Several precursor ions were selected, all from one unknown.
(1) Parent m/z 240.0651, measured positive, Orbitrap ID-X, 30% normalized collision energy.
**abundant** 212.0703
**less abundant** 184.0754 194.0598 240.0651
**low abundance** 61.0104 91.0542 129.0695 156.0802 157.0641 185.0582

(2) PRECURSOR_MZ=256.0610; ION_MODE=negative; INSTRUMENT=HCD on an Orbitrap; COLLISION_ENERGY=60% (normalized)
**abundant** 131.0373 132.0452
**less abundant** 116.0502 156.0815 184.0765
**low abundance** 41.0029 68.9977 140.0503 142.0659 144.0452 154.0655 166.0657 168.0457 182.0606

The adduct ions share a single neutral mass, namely 257.0684 from 240.0651 as [M+H-H2O]+, 257.0683 from 256.0610 as [M-H]-.
1. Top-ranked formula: C14H11NO4
2. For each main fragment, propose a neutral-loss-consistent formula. from the [M+H-H2O]+ precursor, 212.0703 C13H10NO2+; 194.0598 C13H8NO+; 184.0754 C12H10NO+
3. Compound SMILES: O=C(O)c1occc1CN1C(=O)Cc2ccccc21
4. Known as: 3-[(2-oxo-2,3-dihydro-1H-indol-1-yl)methyl]furan-2-carboxylic acid
